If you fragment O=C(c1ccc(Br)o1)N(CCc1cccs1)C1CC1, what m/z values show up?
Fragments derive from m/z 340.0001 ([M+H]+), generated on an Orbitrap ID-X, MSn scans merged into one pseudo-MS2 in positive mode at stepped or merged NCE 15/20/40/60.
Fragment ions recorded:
339.9996  19
229.9811  23
189.9498  27
172.9233  94
151.0575  100
149.0419  11
135.0262  7
123.0262  10
117.0698  19
116.9333  36
115.0541  9
111.0261  60
105.0698  7
97.0106  30
91.0541  20
79.0541  8
67.0541  14
66.0099  21
58.9949  12
44.9794  10
